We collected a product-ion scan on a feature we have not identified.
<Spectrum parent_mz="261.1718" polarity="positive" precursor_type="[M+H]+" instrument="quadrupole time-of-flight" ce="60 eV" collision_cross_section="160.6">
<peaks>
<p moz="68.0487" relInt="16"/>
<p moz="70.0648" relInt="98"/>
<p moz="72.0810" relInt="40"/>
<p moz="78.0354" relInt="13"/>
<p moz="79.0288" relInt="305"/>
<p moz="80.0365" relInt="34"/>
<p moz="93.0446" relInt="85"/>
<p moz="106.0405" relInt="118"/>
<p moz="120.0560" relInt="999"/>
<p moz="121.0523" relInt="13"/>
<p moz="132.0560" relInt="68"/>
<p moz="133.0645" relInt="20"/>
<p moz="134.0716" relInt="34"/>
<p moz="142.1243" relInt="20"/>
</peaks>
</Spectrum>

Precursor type [M+H]+; M(neutral) = 261.1718 - 1.0073 = 260.1645 Da.
Candidate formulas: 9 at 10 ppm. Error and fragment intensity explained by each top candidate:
C11H21FN4O2 -1.3 ppm, 13%
C14H20N4O +3.1 ppm, 100%
C12H25N2O2P -3.2 ppm, 77%
C13H25ClN2O -3.9 ppm, 75%
C7H17FN10 +9.1 ppm, 33%
The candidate C14H20N4O wins on explained fragment intensity; error +3.1 ppm, RDBE 7.
Interpretation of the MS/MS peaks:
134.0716 C7H8N3+, loss of C7H13NO
132.0560 C7H6N3+, loss of C7H15NO
120.0560 C6H6N3+, loss of C8H15NO
72.0810 C4H10N+, loss of C10H11N3O
70.0648 C4H8N+, loss of C10H13N3O
Likely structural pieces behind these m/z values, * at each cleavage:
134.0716 *Cc1cnc2ncccn12
132.0560 *Cc1cnc2ncccn12
120.0560 *c1cnc2ncccn12
Compound: 4-({imidazo[1,2-a]pyrimidin-3-yl}methyl)-2,5,5-trimethylmorpholine. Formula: C14H20N4O. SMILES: C1C(C)OCC(C)(C)N1Cc1cnc2ncccn12.
A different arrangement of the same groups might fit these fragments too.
